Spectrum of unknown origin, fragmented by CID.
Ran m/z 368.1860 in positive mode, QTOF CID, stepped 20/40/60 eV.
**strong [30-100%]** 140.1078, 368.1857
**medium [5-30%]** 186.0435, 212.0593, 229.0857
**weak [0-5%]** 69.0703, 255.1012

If [M+H]+ is correct, the neutral compound is 368.1860 - 1.0073 = 367.1787 Da.
formula_candidates=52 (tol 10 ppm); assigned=C17H26ClN5O2; error=+3.3 ppm; rdbe=7
Fragment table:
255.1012 C11H16ClN4O+, loss of C6H11NO
229.0857 C9H14ClN4O+, loss of C8H13NO
212.0593 C9H11ClN3O+, loss of C8H16N2O
186.0435 C7H9ClN3O+, loss of C10H18N2O
140.1078 C8H14NO+, loss of C9H13ClN4O
Bond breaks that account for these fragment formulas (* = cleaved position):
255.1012 *CCN1CCN(c2nc(OC)ncc2Cl)CC1
229.0857 *N1CCN(c2nc(OC)ncc2Cl)CC1
212.0593 *CCN(CC*)c1nc(OC)ncc1Cl
140.1078 *CCNC(=O)C1CCCC1
The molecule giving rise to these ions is C1(C(=O)NCCN2CCN(c3nc(OC)ncc3Cl)CC2)CCCC1 (C17H26ClN5O2).
